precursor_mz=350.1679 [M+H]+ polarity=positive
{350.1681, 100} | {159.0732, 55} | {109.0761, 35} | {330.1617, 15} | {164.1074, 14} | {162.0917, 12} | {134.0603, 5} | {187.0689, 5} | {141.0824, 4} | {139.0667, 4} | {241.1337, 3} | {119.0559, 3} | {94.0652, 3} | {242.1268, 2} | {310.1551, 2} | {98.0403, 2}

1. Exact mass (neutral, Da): 349.1602
2. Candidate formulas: C18H21F2N3O2 (+1.3 ppm), C12H23N5O7 (+2.5 ppm), C23H24ClN (+2.6 ppm), C13H19F4N7 (-9.1 ppm); 52 CHNOPSFCl formulas within 10 ppm
3. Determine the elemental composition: C18H21F2N3O2
4. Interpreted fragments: 330.1617 C18H21FN3O2+; 159.0732 C7H9F2N2+; 109.0761 C6H9N2+
5. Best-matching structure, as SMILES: Cc1ccc2c(c1)OC(C)CN2C(=O)Cc1c(C)nn(C(F)F)c1C
6. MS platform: Bruker timsTOF Pro 2
7. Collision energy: 20/40/60 eV combined
8. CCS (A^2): 182.2
